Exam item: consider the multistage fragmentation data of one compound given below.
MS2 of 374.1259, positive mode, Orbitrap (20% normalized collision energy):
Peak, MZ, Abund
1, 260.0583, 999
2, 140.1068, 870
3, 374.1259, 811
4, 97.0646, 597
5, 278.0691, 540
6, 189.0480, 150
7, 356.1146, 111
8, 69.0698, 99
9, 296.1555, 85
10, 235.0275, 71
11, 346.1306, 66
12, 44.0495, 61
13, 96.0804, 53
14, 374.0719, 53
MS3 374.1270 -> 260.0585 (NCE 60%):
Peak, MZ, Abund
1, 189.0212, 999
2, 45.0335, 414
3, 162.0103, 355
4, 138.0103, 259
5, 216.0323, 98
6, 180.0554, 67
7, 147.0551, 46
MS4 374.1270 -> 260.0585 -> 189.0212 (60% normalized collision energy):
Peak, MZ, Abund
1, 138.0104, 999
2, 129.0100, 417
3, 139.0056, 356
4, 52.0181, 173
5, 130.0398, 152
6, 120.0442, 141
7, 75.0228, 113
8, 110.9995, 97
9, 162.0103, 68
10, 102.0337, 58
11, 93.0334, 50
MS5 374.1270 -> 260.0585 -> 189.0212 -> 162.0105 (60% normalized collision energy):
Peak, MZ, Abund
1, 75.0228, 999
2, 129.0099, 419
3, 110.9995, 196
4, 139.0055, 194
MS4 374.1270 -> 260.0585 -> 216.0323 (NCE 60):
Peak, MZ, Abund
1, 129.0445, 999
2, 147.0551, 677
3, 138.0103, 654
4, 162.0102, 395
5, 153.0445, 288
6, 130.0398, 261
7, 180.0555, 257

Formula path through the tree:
C19H21ClN3O3+ -(C6H10O2)-> C13H11ClN3O+ -(C3H5NO)-> C10H6ClN2+ -(CHN)-> C9H5ClN+
C19H21ClN3O3+ -(C6H10O2)-> C13H11ClN3O+ -(C2H4O)-> C11H7ClN3+
ADDUCT	[M+H]+
FORMULA	C19H20ClN3O3
SMILES	O=C(c1ccnc(-c2ccc(Cl)cc2)n1)N1CCOC2(CCOCC2)C1
